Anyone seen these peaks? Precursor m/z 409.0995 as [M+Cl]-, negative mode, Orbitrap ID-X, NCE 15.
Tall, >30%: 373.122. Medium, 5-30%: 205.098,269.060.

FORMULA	C19H22N2O4S
PRECURSOR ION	C19H22ClN2O4S-
FRAGMENTS	373.122 C19H21N2O4S-; 269.060 C11H13N2O4S-; 205.098 C11H13N2O2-
NEUTRAL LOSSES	ClH (hydrogen chloride) to 373.122
SMILES	COc1ccc(NS(=O)(=O)CCc2ccccc2)cc1N1CCCC1=O
